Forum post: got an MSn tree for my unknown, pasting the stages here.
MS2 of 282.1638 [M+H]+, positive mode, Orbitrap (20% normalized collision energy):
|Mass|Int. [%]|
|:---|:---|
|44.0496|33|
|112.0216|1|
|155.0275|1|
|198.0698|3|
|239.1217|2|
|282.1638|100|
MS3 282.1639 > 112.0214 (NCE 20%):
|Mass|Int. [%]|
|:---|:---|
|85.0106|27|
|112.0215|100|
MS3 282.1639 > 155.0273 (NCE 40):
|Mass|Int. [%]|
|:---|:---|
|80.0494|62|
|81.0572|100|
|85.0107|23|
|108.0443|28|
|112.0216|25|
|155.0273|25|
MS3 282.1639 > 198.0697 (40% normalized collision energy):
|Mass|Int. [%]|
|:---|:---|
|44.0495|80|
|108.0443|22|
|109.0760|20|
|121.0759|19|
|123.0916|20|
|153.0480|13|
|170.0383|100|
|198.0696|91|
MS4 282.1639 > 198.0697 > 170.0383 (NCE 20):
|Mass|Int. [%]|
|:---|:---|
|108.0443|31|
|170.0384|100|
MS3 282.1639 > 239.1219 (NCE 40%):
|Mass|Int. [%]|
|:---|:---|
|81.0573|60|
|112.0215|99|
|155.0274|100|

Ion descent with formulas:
C14H24N3OS+ -(C8H17N)-> C6H7N2OS+
C14H24N3OS+ -(C6H12)-> C8H12N3OS+ -(C2H4)-> C6H8N3OS+
C14H24N3OS+ -(C2H5N)-> C12H19N2OS+
Which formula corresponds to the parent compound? C14H23N3OS
Elucidated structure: C1C=C(c2nsnc2OCCCCCC)CN(C)C1
Structure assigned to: Xanomeline
